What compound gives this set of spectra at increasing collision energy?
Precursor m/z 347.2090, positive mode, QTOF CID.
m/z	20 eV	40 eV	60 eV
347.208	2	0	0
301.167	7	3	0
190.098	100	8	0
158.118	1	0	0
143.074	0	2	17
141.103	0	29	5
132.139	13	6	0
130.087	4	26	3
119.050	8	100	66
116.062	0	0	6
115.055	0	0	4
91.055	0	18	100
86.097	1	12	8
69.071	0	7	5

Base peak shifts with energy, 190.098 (C10H12N3O+) first, then 91.055 (C7H7+) at the top of the ramp.
{"adduct": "[M+H]+", "fragments": "190.098 C10H12N3O+; 141.103 C7H13N2O+; 132.139 C7H18NO+; 130.087 C6H12NO2+; 91.055 C7H7+; 86.097 C5H12N+", "formula": "C18H26N4O3", "smiles": "CCOCC(NC(=O)NCc1noc(-c2ccccc2C)n1)C(C)C"}
